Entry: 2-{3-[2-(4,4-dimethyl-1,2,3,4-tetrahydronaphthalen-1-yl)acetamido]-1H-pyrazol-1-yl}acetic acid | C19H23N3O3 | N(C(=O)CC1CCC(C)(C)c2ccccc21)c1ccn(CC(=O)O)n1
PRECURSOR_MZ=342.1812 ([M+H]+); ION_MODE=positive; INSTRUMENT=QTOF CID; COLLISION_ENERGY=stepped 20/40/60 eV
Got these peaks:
# DOMINANT, above 30% of base peak
342.182 159.118 117.071
# INTERMEDIATE, 5-30%
142.062 115.055 96.056 91.055
# MINOR, below 5%
324.171 184.073 166.062 131.086 122.035
